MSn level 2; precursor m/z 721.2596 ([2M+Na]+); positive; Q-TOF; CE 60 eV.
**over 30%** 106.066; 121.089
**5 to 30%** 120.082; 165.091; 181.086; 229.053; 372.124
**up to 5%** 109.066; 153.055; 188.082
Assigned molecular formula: C18H23NO4S. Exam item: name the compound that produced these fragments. 3,4-diethoxy-N-ethyl-N-phenylbenzene-1-sulfonamide. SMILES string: CCOc1ccc(S(=O)(=O)N(CC)c2ccccc2)cc1OCC.
